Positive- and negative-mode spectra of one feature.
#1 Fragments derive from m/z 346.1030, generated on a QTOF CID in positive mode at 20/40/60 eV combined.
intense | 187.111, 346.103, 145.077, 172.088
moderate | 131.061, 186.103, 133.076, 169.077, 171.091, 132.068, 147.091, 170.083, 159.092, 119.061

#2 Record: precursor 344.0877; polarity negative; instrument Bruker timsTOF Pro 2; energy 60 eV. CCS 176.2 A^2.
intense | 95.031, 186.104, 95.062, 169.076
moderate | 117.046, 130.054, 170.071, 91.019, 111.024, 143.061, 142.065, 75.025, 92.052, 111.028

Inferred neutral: 345.0957 from 346.1030 as [M+H]+, 345.0950 from 344.0877 as [M-H]-
{"formula": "C17H16FN3O2S", "fragments": "from the [M+H]+ precursor, 186.103 C11H12N3+, 171.091 C11H11N2+, 170.083 C11H10N2+, 169.077 C11H9N2+, 159.092 C10H11N2+", "smiles": "Cc1cc(C)n(-c2ccccc2NS(=O)(=O)c2cccc(F)c2)n1"}
